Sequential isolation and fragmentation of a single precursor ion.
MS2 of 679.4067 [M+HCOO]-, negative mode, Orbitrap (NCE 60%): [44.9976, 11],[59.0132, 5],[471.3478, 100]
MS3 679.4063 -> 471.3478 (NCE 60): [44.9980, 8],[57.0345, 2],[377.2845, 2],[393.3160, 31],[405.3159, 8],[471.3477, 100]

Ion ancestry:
C37H59O11- -(C7H12O7)-> C30H47O4-
{"formula": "C36H58O9", "smiles": "CC1(C)CCC2(C(=O)OC3OC(CO)C(O)C(O)C3O)CCC3(C)C(=CCC4C5(C)CCC(O)C(C)(CO)C5CCC43C)C2C1"}
